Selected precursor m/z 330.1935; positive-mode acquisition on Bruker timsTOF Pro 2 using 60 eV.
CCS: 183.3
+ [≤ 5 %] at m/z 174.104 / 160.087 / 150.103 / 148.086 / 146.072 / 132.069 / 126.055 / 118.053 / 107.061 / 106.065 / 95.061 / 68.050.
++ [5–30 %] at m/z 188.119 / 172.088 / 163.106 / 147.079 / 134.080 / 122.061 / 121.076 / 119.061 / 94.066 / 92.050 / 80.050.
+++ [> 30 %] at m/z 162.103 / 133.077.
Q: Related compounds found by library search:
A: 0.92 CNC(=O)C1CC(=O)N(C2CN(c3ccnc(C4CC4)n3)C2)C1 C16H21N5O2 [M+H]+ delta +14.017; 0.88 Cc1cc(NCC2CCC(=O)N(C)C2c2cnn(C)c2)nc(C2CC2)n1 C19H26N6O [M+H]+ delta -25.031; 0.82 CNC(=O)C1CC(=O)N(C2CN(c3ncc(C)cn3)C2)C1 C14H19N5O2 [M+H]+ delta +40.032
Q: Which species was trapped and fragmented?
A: [M+H]+
Q: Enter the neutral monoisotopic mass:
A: 329.1852
Q: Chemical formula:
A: C17H23N5O2
Q: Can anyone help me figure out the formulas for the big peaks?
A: 188.119 C11H14N3+, 172.088 C10H10N3+, 162.103 C9H12N3+, 133.077 C8H9N2+, 92.050 C6H6N+
Q: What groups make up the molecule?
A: amide; lactam; pyrimidine
Q: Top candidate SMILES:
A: CNC(=O)C1CC(=O)N(C2CN(c3cc(C)nc(C4CC4)n3)C2)C1
Q: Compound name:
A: 1-[1-(2-cyclopropyl-6-methylpyrimidin-4-yl)azetidin-3-yl]-N-methyl-5-oxopyrrolidine-3-carboxamide
